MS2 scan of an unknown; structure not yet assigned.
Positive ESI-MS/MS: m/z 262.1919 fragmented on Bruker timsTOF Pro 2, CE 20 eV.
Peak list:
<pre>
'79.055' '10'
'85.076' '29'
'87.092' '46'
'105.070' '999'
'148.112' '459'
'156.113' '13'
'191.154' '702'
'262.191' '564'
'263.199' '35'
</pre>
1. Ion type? [M+H]+
2. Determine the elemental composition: C15H23N3O
3. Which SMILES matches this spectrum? Cc1ccccc1CN1CCN(C(=O)C(C)N)CC1
